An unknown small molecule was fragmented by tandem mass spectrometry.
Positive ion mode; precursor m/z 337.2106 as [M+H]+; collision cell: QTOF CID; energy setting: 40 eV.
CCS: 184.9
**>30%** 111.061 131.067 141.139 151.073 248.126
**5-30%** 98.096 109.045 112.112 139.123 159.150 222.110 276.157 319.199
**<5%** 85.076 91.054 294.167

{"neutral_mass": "336.2025", "precursor_ion": "C16H28F3N2O2+", "fragments": "319.199 C16H26F3N2O+; 276.157 C14H21F3NO+; 248.126 C12H17F3NO+; 151.073 C7H10F3+; 141.139 C8H17N2+; 131.067 C7H9F2+; 111.061 C7H8F+; 98.096 C6H12N+", "formula": "C16H27F3N2O2", "rdbe": "3", "smiles": "CC(C)(O)CN1CCN(C(=O)C2CCCC(C(F)(F)F)C2)CC1"}
